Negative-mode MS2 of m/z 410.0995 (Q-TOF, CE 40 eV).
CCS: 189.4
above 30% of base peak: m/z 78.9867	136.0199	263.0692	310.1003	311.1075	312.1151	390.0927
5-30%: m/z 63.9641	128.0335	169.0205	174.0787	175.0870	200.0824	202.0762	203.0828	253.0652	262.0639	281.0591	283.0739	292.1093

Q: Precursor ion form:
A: [M-H]-
Q: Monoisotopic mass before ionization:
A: 411.1064
Q: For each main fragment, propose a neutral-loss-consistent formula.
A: 312.1151 C17H15FN3O2-; 136.0199 C7H3FNO-; 78.9867 CH3O2S-
Q: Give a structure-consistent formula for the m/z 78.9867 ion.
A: CH3O2S-
Q: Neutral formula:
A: C18H19F2N3O4S
Q: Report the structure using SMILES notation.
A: CCN(CC(=O)Nc1c(F)cccc1F)C(=O)c1cccc(NS(C)(=O)=O)c1
